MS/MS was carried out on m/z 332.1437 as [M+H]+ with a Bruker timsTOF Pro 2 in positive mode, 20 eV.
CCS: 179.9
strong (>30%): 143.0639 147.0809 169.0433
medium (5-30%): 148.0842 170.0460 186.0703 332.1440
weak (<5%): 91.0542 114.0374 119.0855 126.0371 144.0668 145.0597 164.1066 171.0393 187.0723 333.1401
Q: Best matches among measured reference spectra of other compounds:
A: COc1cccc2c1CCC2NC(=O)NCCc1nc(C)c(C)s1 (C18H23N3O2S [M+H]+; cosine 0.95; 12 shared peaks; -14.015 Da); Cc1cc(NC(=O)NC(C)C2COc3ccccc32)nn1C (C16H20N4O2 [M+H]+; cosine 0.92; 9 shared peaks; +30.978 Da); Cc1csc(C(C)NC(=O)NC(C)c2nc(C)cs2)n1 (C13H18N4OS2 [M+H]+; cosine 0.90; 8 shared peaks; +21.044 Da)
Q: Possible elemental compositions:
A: C17H21N3O2S (+2.9 ppm), C15H23FNO4P (+4.7 ppm), C19H22ClNO2 (+7.6 ppm), C17H18FN3O3 (+9.7 ppm); 53 CHNOPSFCl formulas within 10 ppm
Q: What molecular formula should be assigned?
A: C17H21N3O2S
Q: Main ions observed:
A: 169.0433 C7H9N2OS+; 147.0809 C10H11O+; 143.0639 C6H11N2S+
Q: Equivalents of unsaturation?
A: 9
Q: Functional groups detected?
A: urea; benzene ring; thiazole
Q: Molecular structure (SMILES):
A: Cc1cnc(CCNC(=O)NC2CCCOc3ccccc32)s1
